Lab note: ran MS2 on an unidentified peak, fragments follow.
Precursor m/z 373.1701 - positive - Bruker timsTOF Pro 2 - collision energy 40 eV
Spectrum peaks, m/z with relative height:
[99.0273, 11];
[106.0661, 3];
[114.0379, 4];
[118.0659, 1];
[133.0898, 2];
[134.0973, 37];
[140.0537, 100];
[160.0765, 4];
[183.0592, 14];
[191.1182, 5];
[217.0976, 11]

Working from [M+H]+: M = 373.1701 - 1.0073 = 372.1628 Da.
Note: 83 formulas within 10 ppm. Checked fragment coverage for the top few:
C12H24N10S2 +0.4 ppm, 100%
C19H24N4O2S +2.2 ppm, 100%
C14H25ClN8S +4.5 ppm, 100%
C16H22F2N4O4 +5.1 ppm, 100%
Candidates C19H24N4O2S and C12H24N10S2 explain the spectrum equally; C19H24N4O2S is correct (+2.2 ppm, RDBE 10).
Key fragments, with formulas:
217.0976 C12H13N2O2+, loss of C7H12N2S
191.1182 C11H15N2O+, loss of C8H10N2OS
183.0592 C8H11N2OS+, loss of C11H14N2O
140.0537 C7H10NS+, loss of C12H15N3O2
134.0973 C9H12N+, loss of C10H13N3O2S
The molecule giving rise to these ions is Cc1nc(C)c(C(C)NC(=O)NCC(=O)N2CCCc3ccccc32)s1 (C19H24N4O2S).
